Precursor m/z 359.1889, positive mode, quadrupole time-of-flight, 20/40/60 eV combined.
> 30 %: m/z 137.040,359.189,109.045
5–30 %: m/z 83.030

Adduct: [M+H]+. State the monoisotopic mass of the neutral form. 358.1805. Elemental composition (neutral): C19H23FN4O2. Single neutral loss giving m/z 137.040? C11H18N4O. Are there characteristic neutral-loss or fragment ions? 109.045 = fluorobenzyl. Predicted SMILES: c1(N2CCCN(C(=O)c3ccc(F)cc3C)CC2)nccc(OCC)n1.
